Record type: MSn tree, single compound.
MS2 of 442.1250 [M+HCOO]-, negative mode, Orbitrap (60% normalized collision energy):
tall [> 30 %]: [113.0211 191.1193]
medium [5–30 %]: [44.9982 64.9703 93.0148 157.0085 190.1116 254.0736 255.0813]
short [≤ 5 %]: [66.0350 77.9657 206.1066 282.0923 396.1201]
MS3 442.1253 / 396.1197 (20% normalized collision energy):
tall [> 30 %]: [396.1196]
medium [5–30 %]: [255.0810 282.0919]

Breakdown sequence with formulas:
C19H22F2N3O5S-, minus CH2O2 gives C18H20F2N3O3S-
What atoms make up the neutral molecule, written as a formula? C18H21F2N3O3S
What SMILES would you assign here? CC(C)CN1CCn2cc(S(=O)(=O)NCc3ccc(F)cc3F)cc2C1=O
